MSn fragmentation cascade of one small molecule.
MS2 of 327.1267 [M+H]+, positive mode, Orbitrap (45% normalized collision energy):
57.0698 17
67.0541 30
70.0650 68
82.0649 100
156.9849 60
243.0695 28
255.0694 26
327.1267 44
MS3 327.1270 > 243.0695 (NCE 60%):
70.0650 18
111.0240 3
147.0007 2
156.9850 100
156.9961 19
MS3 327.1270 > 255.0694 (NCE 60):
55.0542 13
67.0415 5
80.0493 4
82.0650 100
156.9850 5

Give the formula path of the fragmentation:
C16H21ClFN2O2+ -(C5H8O)-> C11H13ClFN2O+
C16H21ClFN2O2+ -(C4H8O)-> C12H13ClFN2O+
{"formula": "C16H20ClFN2O2", "name": "2-Chloro-4-fluoro-N-[1-(oxan-4-yl)pyrrolidin-3-yl]benzamide", "smiles": "O=C(NC1CCN(C2CCOCC2)C1)c1ccc(F)cc1Cl"}
